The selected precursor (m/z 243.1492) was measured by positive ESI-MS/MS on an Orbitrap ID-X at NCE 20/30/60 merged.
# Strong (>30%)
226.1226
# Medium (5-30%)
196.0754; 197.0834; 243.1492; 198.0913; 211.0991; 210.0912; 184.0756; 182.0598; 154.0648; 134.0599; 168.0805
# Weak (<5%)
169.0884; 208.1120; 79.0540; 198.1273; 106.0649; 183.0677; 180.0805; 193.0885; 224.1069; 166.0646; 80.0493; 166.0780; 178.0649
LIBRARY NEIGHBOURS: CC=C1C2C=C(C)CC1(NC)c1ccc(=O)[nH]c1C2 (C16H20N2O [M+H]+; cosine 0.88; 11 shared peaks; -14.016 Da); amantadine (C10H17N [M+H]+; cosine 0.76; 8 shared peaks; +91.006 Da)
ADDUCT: [M+H]+
CANDIDATE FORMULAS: C15H18N2O (0.0 ppm), C7H20ClFN6 (-1.1 ppm), C12H19FN2O2 (-4.7 ppm)
FORMULA: C15H18N2O
FRAGMENTS: 226.1226 C15H16NO+, 211.0991 C14H13NO+, 198.0913 C13H12NO+, 197.0834 C13H11NO+, 196.0754 C13H10NO+
NP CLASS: Alkaloids > Pseudoalkaloids > Terpenoid alkaloids
SMILES: CC=C1C2C=C(C)CC1(N)c1ccc(=O)[nH]c1C2
NAME: Huperzine A
MAIN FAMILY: Lycopodiaceae
